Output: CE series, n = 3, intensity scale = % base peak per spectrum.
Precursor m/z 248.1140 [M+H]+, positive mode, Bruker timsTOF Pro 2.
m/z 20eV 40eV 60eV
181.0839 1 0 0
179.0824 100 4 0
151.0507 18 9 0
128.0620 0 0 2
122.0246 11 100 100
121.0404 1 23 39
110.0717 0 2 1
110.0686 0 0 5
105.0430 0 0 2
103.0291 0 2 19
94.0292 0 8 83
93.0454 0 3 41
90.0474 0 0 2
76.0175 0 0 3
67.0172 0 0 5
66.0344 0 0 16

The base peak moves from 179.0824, C9H11N2O2+, at the lowest energy to 122.0246, C6H4NO2+, at the highest.
FRAGMENTS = 179.0824 C9H11N2O2+, 151.0507 C7H7N2O2+, 122.0246 C6H4NO2+, 121.0404 C6H5N2O+, 103.0291 C6H3N2+, 94.0292 C5H4NO+, 93.0454 C5H5N2+, 66.0344 C4H4N+
FORMULA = C11H13N5O2
NAME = 2-hydroxy-N-[3-(1H-1,2,4-triazol-1-yl)propyl]pyridine-3-carboxamide
SMILES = O=C(NCCCn1cncn1)c1cccnc1O
